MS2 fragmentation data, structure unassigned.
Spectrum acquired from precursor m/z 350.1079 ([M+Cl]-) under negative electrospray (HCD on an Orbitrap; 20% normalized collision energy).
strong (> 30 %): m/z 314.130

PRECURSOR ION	C17H18ClFN3O2-
FRAGMENTS	314.130 C17H17FN3O2-
FORMULA	C17H18FN3O2
GROUPS	amide; aniline nitrogen; benzene ring; aryl fluoride
SMILES	CCN(CC(=O)Nc1ccc(F)c(C(N)=O)c1)c1ccccc1
NAME	5-{2-[ethyl(phenyl)amino]acetamido}-2-fluorobenzamide
